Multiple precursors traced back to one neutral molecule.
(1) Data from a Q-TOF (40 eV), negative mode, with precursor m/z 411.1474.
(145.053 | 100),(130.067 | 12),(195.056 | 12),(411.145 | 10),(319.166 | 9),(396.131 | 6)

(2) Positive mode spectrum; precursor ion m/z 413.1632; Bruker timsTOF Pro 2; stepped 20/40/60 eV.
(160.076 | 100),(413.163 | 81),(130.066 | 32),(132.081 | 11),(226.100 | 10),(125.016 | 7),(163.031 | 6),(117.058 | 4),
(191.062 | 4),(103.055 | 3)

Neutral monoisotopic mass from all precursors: 412.1547 from 411.1474 as [M-H]-, 412.1559 from 413.1632 as [M+H]+.
{"formula": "C23H25ClN2O3", "fragments": "from the [M-H]- precursor, 130.067 C9H8N-", "smiles": "COc1cccc2[nH]cc(CC(=O)NCC3(c4ccc(Cl)cc4)CCOCC3)c12"}
